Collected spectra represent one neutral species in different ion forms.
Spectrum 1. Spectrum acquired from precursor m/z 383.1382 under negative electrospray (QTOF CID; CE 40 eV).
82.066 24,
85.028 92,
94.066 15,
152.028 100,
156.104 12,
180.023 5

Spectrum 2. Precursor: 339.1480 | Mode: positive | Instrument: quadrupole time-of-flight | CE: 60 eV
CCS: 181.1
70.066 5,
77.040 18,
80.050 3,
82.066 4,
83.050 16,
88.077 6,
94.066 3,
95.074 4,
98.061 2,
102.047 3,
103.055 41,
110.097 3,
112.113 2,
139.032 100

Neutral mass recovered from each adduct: 338.1400 from 383.1382 as [M+HCOO]-, 338.1407 from 339.1480 as [M+H]+.
1. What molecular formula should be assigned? C17H23ClN2O3
2. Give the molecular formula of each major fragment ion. from the [M+HCOO]- precursor, 156.104 C8H14NO2-; 152.028 C8H7ClN-; 94.066 C6H8N-; 85.028 C4H5O2-; 82.066 C5H8N-
3. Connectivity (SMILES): Cc1ccc(Cl)cc1CNC(=O)N1CC(C)OC2(CCOC2)C1
4. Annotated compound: N-[(5-chloro-2-methylphenyl)methyl]-7-methyl-2,6-dioxa-9-azaspiro[4.5]decane-9-carboxamide
